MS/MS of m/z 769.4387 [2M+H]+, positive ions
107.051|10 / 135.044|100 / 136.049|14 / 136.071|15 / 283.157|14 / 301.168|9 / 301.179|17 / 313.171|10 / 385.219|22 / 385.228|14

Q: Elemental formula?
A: C21H28N4O3
Q: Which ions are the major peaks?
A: 283.157 C16H19N4O+; 135.044 C8H7O2+
Q: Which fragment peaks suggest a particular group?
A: 135.044 = methylenedioxybenzyl or methoxybenzoyl
Q: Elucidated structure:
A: COc1ccc(C(=O)Nc2c[nH]nc2C2CCCN(C(=O)CC(C)C)C2)cc1
Q: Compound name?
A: 4-methoxy-N-{3-[1-(3-methylbutanoyl)piperidin-3-yl]-1H-pyrazol-4-yl}benzamide
Q: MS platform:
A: Bruker timsTOF Pro 2
Q: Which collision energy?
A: 60 eV
Q: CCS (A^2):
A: 291.3
